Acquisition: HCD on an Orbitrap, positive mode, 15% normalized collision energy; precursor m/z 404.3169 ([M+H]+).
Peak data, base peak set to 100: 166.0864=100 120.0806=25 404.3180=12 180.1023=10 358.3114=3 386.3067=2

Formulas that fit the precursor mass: C18H41N7OS (+0.7 ppm), C25H41NO3 (+2.4 ppm), C23H38FN5 (-3.7 ppm); 7 CHNOPSFCl formulas within 5 ppm. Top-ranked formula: C25H41NO3. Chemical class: Organic acids and derivatives > Carboxylic acids and derivatives > Amino acids, peptides, and analogues. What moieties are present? carboxylic acid, amide, benzene ring, long alkyl chain. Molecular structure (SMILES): CC(C)CCCCCCCCCCCCC(=O)NC(Cc1ccccc1)C(=O)O. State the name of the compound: 2-(14-methylpentadecanoylamino)-3-phenylpropanoic acid.
